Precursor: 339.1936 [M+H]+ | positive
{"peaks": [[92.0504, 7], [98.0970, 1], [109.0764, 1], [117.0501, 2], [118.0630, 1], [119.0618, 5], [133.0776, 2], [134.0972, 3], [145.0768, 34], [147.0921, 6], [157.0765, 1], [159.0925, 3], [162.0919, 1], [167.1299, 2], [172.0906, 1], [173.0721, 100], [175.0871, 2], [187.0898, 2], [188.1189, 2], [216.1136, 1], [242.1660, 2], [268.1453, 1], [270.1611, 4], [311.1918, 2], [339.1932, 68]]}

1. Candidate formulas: C18H22N6O (+2.4 ppm), C14H27FN2O6 (+3.0 ppm), C14H30N2O5S (-3.6 ppm), C23H24F2 (+5.1 ppm), C15H26N6OS (-7.6 ppm); 35 CHNOPSFCl formulas within 10 ppm
2. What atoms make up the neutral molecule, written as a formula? C18H22N6O
3. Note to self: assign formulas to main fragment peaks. 270.1611 C16H20N3O+, 173.0721 C10H9N2O+, 147.0921 C9H11N2+, 145.0768 C9H9N2+, 119.0618 C7H7N2+
4. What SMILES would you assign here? Cc1cccc2nc(CN3CCCC(Cn4ccnn4)C3)cc(=O)n12
5. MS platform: Bruker timsTOF Pro 2
6. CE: stepped 20/40/60 eV
7. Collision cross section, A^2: 176.0
